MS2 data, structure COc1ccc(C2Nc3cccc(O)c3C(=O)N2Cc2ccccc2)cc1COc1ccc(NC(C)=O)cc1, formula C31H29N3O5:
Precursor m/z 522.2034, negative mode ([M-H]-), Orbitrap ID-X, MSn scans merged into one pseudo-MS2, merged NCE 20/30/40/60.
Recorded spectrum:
| m/z | rel. int. |
|---|---|
| 134.0246 | 100 |
| 149.0479 | 38 |
| 78.0348 | 29 |
| 106.0298 | 24 |
| 251.0817 | 17 |
| 490.1755 | 10 |
| 160.0277 | 9 |
| 522.2014 | 8 |
